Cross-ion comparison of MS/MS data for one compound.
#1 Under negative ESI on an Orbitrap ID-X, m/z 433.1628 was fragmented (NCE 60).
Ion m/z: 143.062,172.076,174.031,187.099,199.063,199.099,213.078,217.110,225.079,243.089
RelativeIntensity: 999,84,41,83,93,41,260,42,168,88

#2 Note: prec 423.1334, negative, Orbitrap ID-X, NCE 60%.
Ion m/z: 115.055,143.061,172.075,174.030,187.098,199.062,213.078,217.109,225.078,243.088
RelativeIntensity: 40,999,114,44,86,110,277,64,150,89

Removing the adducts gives 388.1646 from 433.1628 as [M+HCOO]-; 388.1640 from 423.1334 as [M+Cl]-.
Which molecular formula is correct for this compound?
C21H20N6O2
MS2 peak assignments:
from the [M+HCOO]- precursor, 243.089 C12H11N4O2-; 225.079 C12H9N4O-; 213.078 C11H9N4O-; 199.063 C10H7N4O-; 143.062 C9H7N2-
Please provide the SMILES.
O=C(Nc1ccc2nc(N3CCOCC3)[nH]c2c1)c1cn[nH]c1-c1ccccc1
Can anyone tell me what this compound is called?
N-[2-(morpholin-4-yl)-1H-1,3-benzodiazol-5-yl]-3-phenyl-1H-pyrazole-4-carboxamide
